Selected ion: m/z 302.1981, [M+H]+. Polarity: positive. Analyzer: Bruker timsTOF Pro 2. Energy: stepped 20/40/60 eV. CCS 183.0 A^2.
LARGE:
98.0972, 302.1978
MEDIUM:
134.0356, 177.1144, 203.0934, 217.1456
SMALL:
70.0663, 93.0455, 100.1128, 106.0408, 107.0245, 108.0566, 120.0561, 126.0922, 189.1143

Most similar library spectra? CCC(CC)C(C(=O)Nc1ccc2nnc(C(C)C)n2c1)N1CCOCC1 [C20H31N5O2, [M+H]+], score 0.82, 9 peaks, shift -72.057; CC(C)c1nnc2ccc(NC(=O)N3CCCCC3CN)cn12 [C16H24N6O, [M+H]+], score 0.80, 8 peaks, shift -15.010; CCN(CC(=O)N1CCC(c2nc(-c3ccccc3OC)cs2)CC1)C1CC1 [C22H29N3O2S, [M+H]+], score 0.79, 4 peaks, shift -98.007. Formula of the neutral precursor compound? C16H23N5O. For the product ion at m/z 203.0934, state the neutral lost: C6H13N. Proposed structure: CCN(CC(=O)Nc1ccc2nnc(C(C)C)n2c1)C1CC1.
